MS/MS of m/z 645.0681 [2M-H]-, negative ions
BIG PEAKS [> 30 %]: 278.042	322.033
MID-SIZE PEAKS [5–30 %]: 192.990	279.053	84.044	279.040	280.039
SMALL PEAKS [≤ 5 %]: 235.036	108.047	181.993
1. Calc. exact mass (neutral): 323.0383
2. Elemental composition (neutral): C15H14ClNO3S
3. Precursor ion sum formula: C30H27Cl2N2O6S2-
4. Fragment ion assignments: 278.042 C14H13ClNOS-, 108.047 C6H6NO-, 84.044 C4H6NO-
5. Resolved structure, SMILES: c1(C)c(CNC(=O)C2(C(=O)O)CC2)sc2ccc(Cl)cc12
6. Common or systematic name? 1-{[(5-chloro-3-methyl-1-benzothiophen-2-yl)methyl]carbamoyl}cyclopropane-1-carboxylic acid
7. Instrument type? Bruker timsTOF Pro 2
8. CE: 40 eV
9. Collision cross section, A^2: 242.3
